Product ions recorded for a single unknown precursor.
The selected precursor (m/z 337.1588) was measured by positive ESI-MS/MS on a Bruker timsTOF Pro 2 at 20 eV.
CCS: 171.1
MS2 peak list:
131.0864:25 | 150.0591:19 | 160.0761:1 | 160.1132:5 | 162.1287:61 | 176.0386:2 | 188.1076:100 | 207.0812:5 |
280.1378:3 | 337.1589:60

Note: [M+H]+ assumed; M = 337.1588 - 1.0073 = 336.1515 Da.
formula_candidates=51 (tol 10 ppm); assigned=C17H24N2O3S; error=+2.3 ppm; rdbe=7
Candidate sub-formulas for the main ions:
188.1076 C12H14NO+, loss of C5H11NO2S
162.1287 C11H16N+, loss of C6H9NO3S
160.1132 C11H14N+, loss of C6H11NO3S
150.0591 C5H12NO2S+, loss of C12H13NO
131.0864 C10H11+, loss of C7H14N2O3S
Answer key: 1-[(1,1-dioxo-1lambda6-thiolan-2-yl)methyl]-3-methyl-3-[(1-phenylcyclopropyl)methyl]urea (C17H24N2O3S); SMILES C1CC1(CN(C)C(=O)NCC1CCCS1(=O)=O)c1ccccc1
